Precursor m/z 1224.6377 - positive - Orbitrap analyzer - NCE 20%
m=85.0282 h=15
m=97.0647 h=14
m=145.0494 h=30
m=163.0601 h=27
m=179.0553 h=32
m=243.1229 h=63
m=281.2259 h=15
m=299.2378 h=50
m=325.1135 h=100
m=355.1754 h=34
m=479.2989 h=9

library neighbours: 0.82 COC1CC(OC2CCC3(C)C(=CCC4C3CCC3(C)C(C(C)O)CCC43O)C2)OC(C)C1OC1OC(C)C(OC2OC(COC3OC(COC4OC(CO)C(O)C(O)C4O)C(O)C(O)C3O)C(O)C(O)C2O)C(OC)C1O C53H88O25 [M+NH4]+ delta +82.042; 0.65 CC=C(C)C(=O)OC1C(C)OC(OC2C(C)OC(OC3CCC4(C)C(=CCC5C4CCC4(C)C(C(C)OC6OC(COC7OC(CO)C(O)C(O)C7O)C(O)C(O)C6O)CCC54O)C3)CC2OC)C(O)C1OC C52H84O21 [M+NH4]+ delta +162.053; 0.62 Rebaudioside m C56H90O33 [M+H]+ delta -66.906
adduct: [M+NH4]+
neutral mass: 1206.6033
formula: C58H94O26
precursor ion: C58H98NO26+
fragments: 355.1754 C18H27O7+; 325.1135 C12H21O10+; 243.1229 C12H19O5+
class: Steroidal glycosides
groups: ester; alcohol; methoxy; glycoside; steroid-type tetracycle
name: Hoodigoside L
smiles: CC=C(C)C(=O)OC1C(C)OC(OC2C(C)OC(OC3CCC4(C)C(=CCC5C4CCC4(C)C(C(C)OC6OC(COC7OC(COC8OC(CO)C(O)C(O)C8O)C(O)C(O)C7O)C(O)C(O)C6O)CCC54O)C3)CC2OC)C(O)C1OC
reported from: Hoodia gordonii, Hoodia ruschii, Hoodia macrantha
